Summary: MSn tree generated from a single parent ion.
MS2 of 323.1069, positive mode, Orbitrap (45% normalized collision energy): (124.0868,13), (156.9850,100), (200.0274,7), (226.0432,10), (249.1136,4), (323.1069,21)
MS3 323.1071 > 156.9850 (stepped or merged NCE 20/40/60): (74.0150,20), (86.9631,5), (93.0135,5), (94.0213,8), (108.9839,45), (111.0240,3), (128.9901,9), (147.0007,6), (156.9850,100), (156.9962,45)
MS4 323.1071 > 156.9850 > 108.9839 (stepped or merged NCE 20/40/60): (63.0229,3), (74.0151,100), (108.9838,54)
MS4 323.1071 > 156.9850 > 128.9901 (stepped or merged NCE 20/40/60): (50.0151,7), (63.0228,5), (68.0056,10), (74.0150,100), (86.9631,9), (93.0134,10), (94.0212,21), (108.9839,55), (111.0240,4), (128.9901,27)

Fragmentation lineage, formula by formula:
C15H17ClFN4O+ -(C8H14N4)-> C7H3ClFO+ -(CHFO)-> C6H2Cl+
C15H17ClFN4O+ -(C8H14N4)-> C7H3ClFO+ -(CO)-> C6H3ClF+
Which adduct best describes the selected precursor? [M+H]+. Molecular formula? C15H16ClFN4O. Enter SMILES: Cn1ccnc1N1CCN(C(=O)c2c(F)cccc2Cl)CC1.
